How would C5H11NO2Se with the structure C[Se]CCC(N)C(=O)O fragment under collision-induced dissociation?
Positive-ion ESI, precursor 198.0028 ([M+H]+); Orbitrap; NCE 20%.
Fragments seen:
56.0492 74 C3H6N+
74.0233 3 C2H4NO2+
74.0597 6 C3H8NO+
85.0280 3 C4H5O2+
102.0546 24 C4H8NO2+
108.9547 34 C2H5Se+
134.9704 15 C4H7Se+
151.9969 55 C4H10NSe+
152.9809 3 C4H9OSe+
180.9759 100 C5H9O2Se+
198.0025 7 C5H12NO2Se+
